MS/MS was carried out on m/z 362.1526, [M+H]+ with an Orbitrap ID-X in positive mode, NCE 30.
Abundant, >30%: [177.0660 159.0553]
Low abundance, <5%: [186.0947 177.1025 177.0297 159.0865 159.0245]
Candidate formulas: C21H19F4N (-0.1 ppm), C18H23N3O3S (-1.9 ppm), C11H29ClN5O2PS (-4.1 ppm); 41 CHNOPSFCl formulas within 5 ppm. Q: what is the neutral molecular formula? C18H23N3O3S. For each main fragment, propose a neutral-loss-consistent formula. 159.0553 C9H7N2O+. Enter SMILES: Cc1nc(C(=O)N2CCS(=O)(=O)C3(CCCCC3)C2)c2ccccn12.
